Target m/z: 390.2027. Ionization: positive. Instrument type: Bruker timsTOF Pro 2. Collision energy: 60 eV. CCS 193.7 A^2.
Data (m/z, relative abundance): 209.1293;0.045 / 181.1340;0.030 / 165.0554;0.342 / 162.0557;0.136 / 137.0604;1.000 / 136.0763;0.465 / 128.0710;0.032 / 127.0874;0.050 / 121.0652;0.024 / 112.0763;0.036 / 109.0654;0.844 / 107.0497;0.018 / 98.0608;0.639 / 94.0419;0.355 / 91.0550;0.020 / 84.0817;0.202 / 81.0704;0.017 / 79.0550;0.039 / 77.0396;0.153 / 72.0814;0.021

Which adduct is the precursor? [M+H]+
Elemental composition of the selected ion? C20H28N3O5+
Determine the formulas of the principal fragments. 137.0604 C8H9O2+; 109.0654 C7H9O+; 98.0608 C5H8NO+
Neutral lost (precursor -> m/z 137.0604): C12H19N3O3
Informative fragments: 84.0817 = tetrahydropyridinium (piperidine type); 77.0396 = phenyl
Formula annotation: C20H27N3O5
Anyone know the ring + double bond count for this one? 9
Structure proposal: COc1ccc(C(NC(=O)C2CCCN(C(=O)N3CCCC3)C2)C(=O)O)cc1
What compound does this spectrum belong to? 2-(4-methoxyphenyl)-2-{[1-(pyrrolidine-1-carbonyl)piperidin-3-yl]formamido}acetic acid
